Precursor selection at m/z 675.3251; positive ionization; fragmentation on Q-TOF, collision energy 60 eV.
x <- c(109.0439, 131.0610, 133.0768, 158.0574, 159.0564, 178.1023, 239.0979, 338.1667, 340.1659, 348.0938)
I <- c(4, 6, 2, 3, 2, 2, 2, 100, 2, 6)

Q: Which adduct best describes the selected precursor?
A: [2M+H]+
Q: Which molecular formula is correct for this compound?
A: C20H20FN3O
Q: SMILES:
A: O=C(Cc1c[nH]c2ncccc12)N(Cc1ccc(F)cc1)CC1CC1
